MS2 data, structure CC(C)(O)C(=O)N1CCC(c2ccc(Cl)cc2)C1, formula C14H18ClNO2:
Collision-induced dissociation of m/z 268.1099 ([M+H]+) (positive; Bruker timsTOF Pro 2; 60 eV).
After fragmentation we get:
77.040 5 C6H5+
89.039 16 C7H5+
103.055 8 C8H7+
115.055 69 C9H7+
125.016 100 C7H6Cl+
127.055 17 C10H7+
128.063 65 C10H8+
129.070 93 C10H9+
130.078 50 C10H10+
144.081 10 C10H10N+
